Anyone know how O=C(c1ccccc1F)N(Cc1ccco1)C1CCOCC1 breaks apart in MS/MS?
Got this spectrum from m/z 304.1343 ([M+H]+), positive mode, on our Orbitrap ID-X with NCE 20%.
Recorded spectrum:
81.0331|100 "C5H5O+", 83.0488|12 "C5H7O+", 154.0661|10 "C8H9FNO+", 123.0238|4 "C7H4FO+"
